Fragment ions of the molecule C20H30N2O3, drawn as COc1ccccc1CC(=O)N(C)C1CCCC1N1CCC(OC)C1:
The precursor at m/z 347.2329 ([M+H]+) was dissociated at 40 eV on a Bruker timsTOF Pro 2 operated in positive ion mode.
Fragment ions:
91.054 104 C7H7+ | 93.070 27 C7H9+ | 98.097 507 C6H12N+ | 121.065 607 C8H9O+ | 180.102 64 C10H14NO2+ | 231.126 45 C14H17NO2+ | 246.149 1000 C15H20NO2+
Collision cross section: 182.7
